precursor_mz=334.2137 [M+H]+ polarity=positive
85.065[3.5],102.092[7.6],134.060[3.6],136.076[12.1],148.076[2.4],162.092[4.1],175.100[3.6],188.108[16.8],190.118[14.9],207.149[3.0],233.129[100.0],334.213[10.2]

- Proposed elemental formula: C18H27N3O3
- Peak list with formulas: 233.129 C13H17N2O2+, 188.108 C12H14NO+, 136.076 C8H10NO+
- Write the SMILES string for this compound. COc1cccc(N2CCC(CNC(=O)NCC3CCCO3)C2)c1
- Instrument: Bruker timsTOF Pro 2
- Collision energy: stepped 20/40/60 eV
- CCS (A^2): 182.9
